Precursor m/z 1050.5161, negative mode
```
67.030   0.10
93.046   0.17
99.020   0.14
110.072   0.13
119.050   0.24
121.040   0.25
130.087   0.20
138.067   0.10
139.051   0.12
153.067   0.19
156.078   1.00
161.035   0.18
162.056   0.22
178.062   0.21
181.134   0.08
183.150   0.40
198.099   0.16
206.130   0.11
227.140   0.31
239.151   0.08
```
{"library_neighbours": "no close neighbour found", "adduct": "[M-H]-", "neutral_mass": "1051.5240", "formula": "C52H69N13O11", "precursor_ion": "C52H68N13O11-", "class": "Amino acids, peptides, and analogues", "smiles": "c1(COC(=O)NC(CCCN=C(N)N)C(=O)NCCCCC(NC(=O)C(Cc2ccc(O)cc2)NC(=O)c2cccnc2)C(=O)NC(Cc2cnc[nH]2)C(=O)N2CCCC2C(=O)NC(C(=O)O)C(C)CC)ccccc1", "instrument": "Orbitrap ID-X", "collision_energy": "60% (normalized)"}
